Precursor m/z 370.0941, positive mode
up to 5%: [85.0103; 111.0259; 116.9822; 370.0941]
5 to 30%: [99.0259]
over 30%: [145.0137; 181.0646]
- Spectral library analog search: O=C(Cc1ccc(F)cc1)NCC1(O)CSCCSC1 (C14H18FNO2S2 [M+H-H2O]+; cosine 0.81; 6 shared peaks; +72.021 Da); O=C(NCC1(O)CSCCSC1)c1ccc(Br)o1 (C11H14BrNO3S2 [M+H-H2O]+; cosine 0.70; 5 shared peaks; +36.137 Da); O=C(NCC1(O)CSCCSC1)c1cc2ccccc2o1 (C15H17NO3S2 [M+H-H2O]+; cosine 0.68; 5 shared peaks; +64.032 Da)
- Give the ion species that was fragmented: [M+H-H2O]+
- Neutral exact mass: 387.0963
- Which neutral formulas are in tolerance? C13H10F5N9 (-1.4 ppm), C16H22Cl2F3NO2 (-1.5 ppm), C18H21ClF2NO2P (+1.9 ppm), C20H21NO3S2 (+2.8 ppm); 74 CHNOPSFCl formulas within 5 ppm
- Which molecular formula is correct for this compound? C20H21NO3S2
- Assign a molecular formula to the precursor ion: C20H20NO2S2+
- Give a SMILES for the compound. O=C(NCC1(O)CSCCSC1)C1c2ccccc2Oc2ccccc21
- What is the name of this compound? N-[(6-hydroxy-1,4-dithiepan-6-yl)methyl]-9H-xanthene-9-carboxamide
- Which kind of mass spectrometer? Orbitrap ID-X
- Energy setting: NCE 30
